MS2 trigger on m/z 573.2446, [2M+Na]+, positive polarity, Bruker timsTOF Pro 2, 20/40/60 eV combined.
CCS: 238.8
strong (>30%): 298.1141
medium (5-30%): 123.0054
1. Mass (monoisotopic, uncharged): 275.1270
2. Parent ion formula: C28H34N6NaO6+
3. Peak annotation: 123.0054 C4H4NaO3+
4. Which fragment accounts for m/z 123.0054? C4H4NaO3+
5. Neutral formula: C14H17N3O3
6. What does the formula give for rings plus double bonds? 8
7. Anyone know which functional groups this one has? carboxylic acid, amide, benzene ring, pyrazole
8. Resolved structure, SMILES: CC(C)n1cc2ccc(NC(=O)CCC(=O)O)cc2n1
